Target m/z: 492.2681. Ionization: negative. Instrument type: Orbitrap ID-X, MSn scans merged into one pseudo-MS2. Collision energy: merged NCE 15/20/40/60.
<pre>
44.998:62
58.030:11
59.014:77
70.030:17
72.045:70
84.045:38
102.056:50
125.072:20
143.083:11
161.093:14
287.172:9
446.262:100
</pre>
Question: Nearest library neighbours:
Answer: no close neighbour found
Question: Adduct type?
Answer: [M+HCOO]-
Question: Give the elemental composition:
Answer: C19H37N5O7
Question: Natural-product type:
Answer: Carbohydrates; Polyols
Question: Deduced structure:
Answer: CNC1C(O)C(OC2C(N)CC(N)C(OC3OC(CN)=CCC3N)C2O)OCC1(C)O
Question: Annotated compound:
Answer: sisomicin
Question: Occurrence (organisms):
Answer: Micromonospora inyonensis
